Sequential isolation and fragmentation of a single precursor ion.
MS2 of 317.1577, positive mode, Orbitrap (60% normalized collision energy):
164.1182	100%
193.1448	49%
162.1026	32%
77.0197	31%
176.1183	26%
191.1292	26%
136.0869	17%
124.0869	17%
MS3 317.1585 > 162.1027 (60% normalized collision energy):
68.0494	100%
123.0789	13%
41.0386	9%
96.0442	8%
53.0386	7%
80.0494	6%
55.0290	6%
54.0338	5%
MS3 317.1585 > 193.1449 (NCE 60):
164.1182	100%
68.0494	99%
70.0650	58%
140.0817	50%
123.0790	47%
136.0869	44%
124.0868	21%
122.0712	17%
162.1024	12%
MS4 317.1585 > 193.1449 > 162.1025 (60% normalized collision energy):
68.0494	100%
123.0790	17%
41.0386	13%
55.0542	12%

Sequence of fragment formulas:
C14H20F3N4O+ -(C5H8F3NO)-> C9H12N3+
C14H20F3N4O+ -(C4H3F3O)-> C10H17N4+ -(CH5N)-> C9H12N3+
Question: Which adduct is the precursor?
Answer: [M+H]+
Question: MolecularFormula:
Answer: C14H19F3N4O
Question: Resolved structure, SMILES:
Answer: O=C(CCC(F)(F)F)N1CCCC(c2n[nH]c(C3CC3)n2)C1
